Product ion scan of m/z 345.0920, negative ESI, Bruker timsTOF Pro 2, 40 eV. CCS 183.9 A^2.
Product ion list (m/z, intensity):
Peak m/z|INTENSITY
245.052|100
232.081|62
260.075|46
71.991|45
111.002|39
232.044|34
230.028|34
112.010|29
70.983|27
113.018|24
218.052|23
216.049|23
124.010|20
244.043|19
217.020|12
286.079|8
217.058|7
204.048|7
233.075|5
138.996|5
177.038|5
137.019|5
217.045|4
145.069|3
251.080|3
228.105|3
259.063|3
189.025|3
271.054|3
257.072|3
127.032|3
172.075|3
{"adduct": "[M-H]-", "formula": "C17H18N2O4S", "precursor_ion": "C17H17N2O4S-", "fragments": "286.079 C15H14N2O2S-, 124.010 C5H4N2S-, 113.018 C4H5N2S-, 112.010 C4H4N2S-, 111.002 C4H3N2S-", "smiles": "COc1cc(C2(C(=O)NCc3nc(C(=O)O)cs3)CC2)ccc1C"}
